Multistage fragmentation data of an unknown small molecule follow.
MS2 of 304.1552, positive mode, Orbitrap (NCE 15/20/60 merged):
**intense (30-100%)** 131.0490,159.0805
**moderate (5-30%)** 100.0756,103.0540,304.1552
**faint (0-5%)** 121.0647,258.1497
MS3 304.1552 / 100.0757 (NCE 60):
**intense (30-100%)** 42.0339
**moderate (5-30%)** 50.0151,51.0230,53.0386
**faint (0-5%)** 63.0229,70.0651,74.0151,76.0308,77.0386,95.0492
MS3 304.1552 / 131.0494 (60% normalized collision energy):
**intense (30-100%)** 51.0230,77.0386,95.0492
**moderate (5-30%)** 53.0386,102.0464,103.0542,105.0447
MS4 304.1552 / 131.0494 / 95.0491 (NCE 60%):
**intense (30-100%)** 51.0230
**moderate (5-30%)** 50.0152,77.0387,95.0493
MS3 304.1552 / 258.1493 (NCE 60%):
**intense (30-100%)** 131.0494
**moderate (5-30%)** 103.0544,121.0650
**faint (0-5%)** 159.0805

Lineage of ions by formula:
C17H22NO4+, minus C12H12O3 gives C5H10NO+
C17H22NO4+, minus C8H15NO3 gives C9H7O+, minus C3 gives C6H7O+
C17H22NO4+, minus CH2O2 gives C16H20NO2+
- Fragmented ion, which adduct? [M+H]+
- Neutral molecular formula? C17H21NO4
- What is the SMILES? O=C(NC1(C(=O)O)CCOCC1)c1ccc(C2CCC2)cc1
